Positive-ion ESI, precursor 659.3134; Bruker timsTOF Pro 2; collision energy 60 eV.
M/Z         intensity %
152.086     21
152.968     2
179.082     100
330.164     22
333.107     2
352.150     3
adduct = [2M+H]+
neutral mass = 329.1540
formula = C18H20FN3O2
fragments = 152.086 C9H11FN+
groups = amide, benzene ring, pyrazole, aryl fluoride
smiles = CC1Cc2c(C(=O)N3CCc4cccc(F)c4C3)n[nH]c2C(C)O1
